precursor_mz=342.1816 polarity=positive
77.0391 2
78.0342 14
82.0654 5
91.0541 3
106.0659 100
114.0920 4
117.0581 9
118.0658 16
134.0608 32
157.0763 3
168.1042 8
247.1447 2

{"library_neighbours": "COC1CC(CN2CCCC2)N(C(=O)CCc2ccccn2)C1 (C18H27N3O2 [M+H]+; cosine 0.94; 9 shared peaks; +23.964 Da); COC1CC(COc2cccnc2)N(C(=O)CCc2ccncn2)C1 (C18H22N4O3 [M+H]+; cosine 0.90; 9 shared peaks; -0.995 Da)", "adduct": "[M+H]+", "candidate_formulas": "C19H23N3O3 (+1.1 ppm), C16H24FN3O4 (-2.2 ppm), C17H22F3N3O (+8.3 ppm); 42 CHNOPSFCl formulas within 10 ppm", "formula": "C19H23N3O3", "smiles": "COC1CC(COc2cccnc2)N(C(=O)CCc2ccccn2)C1", "instrument": "Bruker timsTOF Pro 2", "collision_energy": "60 eV", "ccs": "174.3"}
